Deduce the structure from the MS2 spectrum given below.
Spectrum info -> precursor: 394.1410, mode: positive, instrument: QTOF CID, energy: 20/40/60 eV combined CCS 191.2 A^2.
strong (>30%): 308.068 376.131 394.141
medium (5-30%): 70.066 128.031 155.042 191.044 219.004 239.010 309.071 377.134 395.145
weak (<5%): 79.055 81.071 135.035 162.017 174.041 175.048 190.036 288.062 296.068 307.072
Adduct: [M+H]+
Molecule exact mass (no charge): 393.1334
Annotate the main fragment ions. 376.131 C16H21F3N3O2S+, 308.068 C11H13F3N3O2S+, 296.068 C10H13F3N3O2S+, 70.066 C4H8N+
Parent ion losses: H2O (water) to 376.131
List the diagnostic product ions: 70.066 = pyrrolinium (proline/pyrrolidine immonium)
Molecular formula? C16H22F3N3O3S
SMILES: O=S(=O)(c1cnc(NCCC2(O)CCC2)c(C(F)(F)F)c1)N1CCCC1
